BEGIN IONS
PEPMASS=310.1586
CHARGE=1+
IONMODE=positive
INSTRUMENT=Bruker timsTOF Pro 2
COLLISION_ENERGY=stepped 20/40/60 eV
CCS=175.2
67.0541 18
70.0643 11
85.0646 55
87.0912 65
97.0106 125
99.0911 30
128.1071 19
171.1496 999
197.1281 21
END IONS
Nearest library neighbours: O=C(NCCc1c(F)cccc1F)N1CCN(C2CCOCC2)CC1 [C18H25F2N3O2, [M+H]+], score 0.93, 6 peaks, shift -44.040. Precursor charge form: [M+H]+. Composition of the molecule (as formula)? C15H23N3O2S. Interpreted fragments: 171.1496 C9H19N2O+; 97.0106 C5H5S+; 87.0912 C4H11N2+. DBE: 6. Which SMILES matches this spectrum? O=C(NCc1cccs1)N1CCN(CC2CCCO2)CC1.
